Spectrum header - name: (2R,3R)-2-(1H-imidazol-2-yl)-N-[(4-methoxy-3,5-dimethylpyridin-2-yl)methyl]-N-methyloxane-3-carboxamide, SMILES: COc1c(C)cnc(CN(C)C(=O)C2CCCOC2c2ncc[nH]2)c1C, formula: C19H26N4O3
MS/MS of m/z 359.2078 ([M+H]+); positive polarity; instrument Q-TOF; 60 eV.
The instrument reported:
peak_mz:
120.081 150.092 133.076 93.070 111.044 77.039 107.061 179.082 91.054 92.050
Rel. Int.:
100 56 47 40 32 28 27 17 15 14
CCS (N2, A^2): 183.9
